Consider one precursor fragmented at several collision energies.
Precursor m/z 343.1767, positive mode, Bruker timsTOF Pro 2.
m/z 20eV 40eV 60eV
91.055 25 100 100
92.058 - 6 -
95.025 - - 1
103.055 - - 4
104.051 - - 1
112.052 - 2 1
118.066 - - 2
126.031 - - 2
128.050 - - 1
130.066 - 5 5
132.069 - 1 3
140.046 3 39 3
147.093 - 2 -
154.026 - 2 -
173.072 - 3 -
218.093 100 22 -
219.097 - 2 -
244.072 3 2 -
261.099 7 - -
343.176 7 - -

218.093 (C11H12N3O2+) dominates at low energy and 91.055 (C7H7+) at high energy.
Which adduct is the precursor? [M+H]+. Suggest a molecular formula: C18H22N4O3. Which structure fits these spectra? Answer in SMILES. Nc1c(C(=O)N(Cc2ccccc2)C2CCCCC2)[nH]c(=O)[nH]c1=O.
